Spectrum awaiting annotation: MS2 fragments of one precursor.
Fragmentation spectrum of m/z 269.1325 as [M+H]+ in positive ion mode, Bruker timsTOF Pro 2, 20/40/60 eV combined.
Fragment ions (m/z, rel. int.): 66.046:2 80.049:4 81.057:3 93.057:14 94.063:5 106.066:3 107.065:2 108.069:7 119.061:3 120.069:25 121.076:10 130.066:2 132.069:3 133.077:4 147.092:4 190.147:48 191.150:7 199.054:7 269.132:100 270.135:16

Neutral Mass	268.1245
Formula	C13H20N2O2S
Groups	aniline nitrogen, sulfonamide, benzene ring
Smiles	c1c(NS(C)(=O)=O)cccc1N1CCCCCC1
